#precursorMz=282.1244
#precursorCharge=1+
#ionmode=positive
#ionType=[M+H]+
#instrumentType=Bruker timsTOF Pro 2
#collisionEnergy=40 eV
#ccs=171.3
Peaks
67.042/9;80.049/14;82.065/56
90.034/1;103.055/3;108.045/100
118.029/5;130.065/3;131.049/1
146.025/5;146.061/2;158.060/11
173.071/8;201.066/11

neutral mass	281.1164
precursor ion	C16H16N3O2+
fragments	108.045 C6H6NO+, 82.065 C5H8N+, 80.049 C5H6N+
formula	C16H15N3O2
rdbe	11
groups	amide, benzene ring
smiles	Cc1cnc(-c2cccc(NC(=O)c3cccn3C)c2)o1
